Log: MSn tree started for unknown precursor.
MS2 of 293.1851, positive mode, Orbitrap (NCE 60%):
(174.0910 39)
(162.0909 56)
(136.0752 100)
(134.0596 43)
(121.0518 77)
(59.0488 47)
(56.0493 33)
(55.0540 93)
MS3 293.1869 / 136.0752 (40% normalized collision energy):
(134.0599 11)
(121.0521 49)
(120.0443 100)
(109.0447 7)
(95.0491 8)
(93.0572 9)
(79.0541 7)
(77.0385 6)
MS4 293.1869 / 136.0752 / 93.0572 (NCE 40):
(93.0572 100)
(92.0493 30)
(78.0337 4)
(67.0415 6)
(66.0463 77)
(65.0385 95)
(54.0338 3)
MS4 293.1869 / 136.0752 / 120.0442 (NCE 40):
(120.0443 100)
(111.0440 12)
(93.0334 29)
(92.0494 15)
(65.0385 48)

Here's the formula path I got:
C16H25N2O3+, minus C8H15NO2 gives C8H10NO+, minus C2H3O gives C6H7N+
C16H25N2O3+, minus C8H15NO2 gives C8H10NO+, minus CH4 gives C7H6NO+
adduct	[M+H]+
formula	C16H24N2O3
smiles	COc1ccccc1N1CCC(NC(=O)C(C)OC)CC1
